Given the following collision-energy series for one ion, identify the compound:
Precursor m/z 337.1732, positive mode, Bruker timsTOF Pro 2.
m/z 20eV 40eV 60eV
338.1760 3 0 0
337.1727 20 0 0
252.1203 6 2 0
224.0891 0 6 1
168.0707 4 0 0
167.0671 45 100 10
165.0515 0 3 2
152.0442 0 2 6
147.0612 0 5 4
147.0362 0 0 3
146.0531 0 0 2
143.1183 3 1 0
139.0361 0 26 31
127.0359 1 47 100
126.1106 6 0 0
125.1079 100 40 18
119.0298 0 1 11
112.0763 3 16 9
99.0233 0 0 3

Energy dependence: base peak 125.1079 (C7H13N2+) at low CE -> 127.0359 (C7H5F2+) at high CE.
{"adduct": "[M+H]+", "fragments": "167.0671 C10H9F2+, 139.0361 C8H5F2+, 127.0359 C7H5F2+, 125.1079 C7H13N2+, 112.0763 C6H10NO+", "formula": "C18H22F2N2O2", "name": "1-(2,4-difluorophenyl)-N-methyl-N-[2-(2-oxopyrrolidin-1-yl)ethyl]cyclobutane-1-carboxamide", "smiles": "CN(CCN1CCCC1=O)C(=O)C1(c2ccc(F)cc2F)CCC1"}
